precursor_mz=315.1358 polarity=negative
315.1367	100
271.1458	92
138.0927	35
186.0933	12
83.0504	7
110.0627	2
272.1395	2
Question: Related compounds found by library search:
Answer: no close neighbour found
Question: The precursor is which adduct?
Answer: [M-H]-
Question: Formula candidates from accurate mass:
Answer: C17H26ClFS (+0.9 ppm), C17H20N2O4 (+2.4 ppm), C15H22F2N2OS (+3.1 ppm); 46 CHNOPSFCl formulas within 10 ppm
Question: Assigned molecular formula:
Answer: C17H20N2O4
Question: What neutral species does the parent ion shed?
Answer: CO2 (carbon dioxide) to 271.1458
Question: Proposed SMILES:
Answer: O=C(O)c1cccc(C(=O)N2CCC(NC(=O)C3CC3)CC2)c1
Question: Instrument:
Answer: Bruker timsTOF Pro 2
Question: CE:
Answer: 20/40/60 eV combined
Question: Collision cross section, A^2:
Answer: 186.2
